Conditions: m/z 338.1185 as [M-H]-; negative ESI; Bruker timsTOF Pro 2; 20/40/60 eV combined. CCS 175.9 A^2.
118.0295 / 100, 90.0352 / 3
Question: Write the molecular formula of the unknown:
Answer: C15H21N3O4S
Question: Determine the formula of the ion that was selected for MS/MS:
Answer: C15H20N3O4S-
Question: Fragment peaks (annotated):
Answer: 118.0295 C7H4NO-, 90.0352 C6H4N-
Question: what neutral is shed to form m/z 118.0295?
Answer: C8H16N2O3S
Question: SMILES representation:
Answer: CNS(=O)(=O)C1CCN(CC(O)COc2ccccc2C#N)C1
Question: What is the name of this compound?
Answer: 1-[3-(2-cyanophenoxy)-2-hydroxypropyl]-N-methylpyrrolidine-3-sulfonamide
